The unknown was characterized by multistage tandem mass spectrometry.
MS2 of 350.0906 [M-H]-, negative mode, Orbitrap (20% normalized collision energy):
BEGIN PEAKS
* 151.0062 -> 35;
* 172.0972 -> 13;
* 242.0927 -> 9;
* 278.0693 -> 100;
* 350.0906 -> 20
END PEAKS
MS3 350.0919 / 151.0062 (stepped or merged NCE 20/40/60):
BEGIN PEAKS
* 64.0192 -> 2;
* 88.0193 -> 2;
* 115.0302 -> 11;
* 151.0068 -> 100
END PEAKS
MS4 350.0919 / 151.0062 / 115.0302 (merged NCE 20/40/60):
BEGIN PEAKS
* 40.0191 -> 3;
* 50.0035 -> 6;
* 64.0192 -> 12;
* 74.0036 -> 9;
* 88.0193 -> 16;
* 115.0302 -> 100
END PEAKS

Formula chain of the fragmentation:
C16H17ClN3O4-, minus C9H13NO4 gives C7H4ClN2-, minus ClH gives C7H3N2-
FORMULA: C16H18ClN3O4
NAME: 3-(1-{4-chloropyrazolo[1,5-a]pyridin-3-yl}-N-[(oxolan-2-yl)methyl]formamido)propanoic acid
SMILES: O=C(O)CCN(CC1CCCO1)C(=O)c1cnn2cccc(Cl)c12
